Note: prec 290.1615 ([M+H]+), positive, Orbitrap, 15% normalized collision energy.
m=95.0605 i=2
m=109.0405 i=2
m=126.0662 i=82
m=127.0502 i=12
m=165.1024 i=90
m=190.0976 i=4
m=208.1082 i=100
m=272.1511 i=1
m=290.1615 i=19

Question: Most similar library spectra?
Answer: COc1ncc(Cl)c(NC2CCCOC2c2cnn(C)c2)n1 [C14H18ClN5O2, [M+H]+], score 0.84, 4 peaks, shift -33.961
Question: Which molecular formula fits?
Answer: C14H19N5O2
Question: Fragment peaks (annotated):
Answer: 208.1082 C10H14N3O2+, 190.0976 C10H12N3O+, 165.1024 C9H13N2O+, 126.0662 C5H8N3O+
Question: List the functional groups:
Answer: amide; imidazole; pyrazole
Question: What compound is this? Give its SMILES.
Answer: Cn1cnc(C(=O)NCC2(c3cnn(C)c3)CCCO2)c1
